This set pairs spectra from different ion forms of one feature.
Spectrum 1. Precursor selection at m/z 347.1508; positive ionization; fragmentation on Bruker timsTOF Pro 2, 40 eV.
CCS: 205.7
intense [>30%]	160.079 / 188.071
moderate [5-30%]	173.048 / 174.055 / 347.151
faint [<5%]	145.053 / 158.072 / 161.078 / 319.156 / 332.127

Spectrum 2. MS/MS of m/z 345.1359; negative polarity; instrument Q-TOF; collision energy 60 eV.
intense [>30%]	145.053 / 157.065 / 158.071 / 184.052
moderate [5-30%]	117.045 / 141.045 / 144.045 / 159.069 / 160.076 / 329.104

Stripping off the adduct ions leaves 346.1435 from 347.1508 as [M+H]+; 346.1432 from 345.1359 as [M-H]-.
formula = C20H18N4O2
fragments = from the [M+H]+ precursor, 332.127 C19H16N4O2+, 319.156 C19H19N4O+, 188.071 C11H10NO2+, 174.055 C10H8NO2+, 158.072 C9H8N3+
smiles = CC1(C)C(=O)Nc2ccc(C(=O)Nc3ccc(-c4c[nH]cn4)cc3)cc21
